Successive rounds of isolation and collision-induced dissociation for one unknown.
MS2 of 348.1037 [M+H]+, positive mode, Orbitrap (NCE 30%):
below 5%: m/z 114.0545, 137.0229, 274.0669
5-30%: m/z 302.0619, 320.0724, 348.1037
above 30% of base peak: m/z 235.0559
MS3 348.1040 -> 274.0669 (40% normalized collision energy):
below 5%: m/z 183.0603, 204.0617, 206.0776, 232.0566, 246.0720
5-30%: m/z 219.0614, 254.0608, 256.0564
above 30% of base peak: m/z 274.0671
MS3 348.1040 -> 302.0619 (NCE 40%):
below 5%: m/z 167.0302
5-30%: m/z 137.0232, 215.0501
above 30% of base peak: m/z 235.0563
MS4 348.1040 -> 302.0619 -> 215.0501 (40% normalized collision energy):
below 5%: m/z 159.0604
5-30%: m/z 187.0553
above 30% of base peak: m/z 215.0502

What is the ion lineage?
C18H16F2NO4+ -(C3H6O2)-> C15H10F2NO2+
C18H16F2NO4+ -(C2H6O)-> C16H10F2NO3+ -(C3H2FNO)-> C13H8FO2+
Elemental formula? C18H15F2NO4
Class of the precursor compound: Phenylpropanoids and polyketides > Neoflavonoids
Structure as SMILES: CCOC(=O)C1=C(N)Oc2cc(O)ccc2C1c1ccc(F)cc1F
Exam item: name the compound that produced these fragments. ethyl 2-amino-4-(2,4-difluorophenyl)-7-hydroxy-4H-chromene-3-carboxylate
